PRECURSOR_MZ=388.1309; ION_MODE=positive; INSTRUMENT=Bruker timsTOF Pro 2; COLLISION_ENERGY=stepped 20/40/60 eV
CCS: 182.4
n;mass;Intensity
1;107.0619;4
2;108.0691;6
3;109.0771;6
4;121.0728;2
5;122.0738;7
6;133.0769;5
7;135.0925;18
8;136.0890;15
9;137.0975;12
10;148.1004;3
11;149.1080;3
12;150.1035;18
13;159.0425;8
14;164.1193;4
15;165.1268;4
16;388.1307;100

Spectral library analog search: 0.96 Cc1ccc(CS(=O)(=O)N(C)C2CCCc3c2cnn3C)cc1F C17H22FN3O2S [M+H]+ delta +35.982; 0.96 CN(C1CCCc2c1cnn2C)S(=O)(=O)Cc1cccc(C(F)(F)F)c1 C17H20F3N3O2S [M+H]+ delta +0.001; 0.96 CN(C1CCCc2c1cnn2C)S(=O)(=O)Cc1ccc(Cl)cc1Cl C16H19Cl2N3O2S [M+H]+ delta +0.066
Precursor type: [M+H]+
Candidate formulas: C20H22NO5P (+0.2 ppm), C17H20F3N3O2S (+2.0 ppm), C15H28ClFNO3PS (+9.3 ppm); 127 CHNOPSFCl formulas within 10 ppm
What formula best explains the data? C17H20F3N3O2S
Annotation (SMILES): CN(C1CCCc2c1cnn2C)S(=O)(=O)Cc1ccccc1C(F)(F)F
